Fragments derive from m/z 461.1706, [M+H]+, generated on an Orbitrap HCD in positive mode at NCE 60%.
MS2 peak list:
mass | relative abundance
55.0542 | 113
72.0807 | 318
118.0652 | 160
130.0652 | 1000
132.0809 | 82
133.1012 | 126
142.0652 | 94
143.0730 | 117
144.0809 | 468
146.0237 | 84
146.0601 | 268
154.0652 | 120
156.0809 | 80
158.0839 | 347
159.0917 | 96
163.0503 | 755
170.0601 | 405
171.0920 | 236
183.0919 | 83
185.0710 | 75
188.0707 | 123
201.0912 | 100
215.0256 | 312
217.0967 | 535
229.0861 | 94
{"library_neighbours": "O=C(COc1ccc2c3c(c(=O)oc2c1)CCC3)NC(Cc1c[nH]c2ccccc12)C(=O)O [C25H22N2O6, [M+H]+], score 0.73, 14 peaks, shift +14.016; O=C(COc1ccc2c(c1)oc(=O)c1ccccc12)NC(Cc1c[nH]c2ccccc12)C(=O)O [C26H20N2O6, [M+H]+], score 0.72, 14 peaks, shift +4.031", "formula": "C26H24N2O6", "precursor_ion": "C26H25N2O6+", "fragments": "217.0967 C12H13N2O2+; 170.0601 C11H8NO+; 158.0839 C10H10N2+; 144.0809 C10H10N+; 130.0652 C9H8N+", "diagnostic_ions": "130.0652 = indolylmethyl (quinolinium)", "rdbe": "16", "class": "Organic acids and derivatives > Carboxylic acids and derivatives", "smiles": "O=C(COc1ccc2c3c(c(=O)oc2c1)CCCC3)NC(Cc1c[nH]c2ccccc12)C(=O)O"}
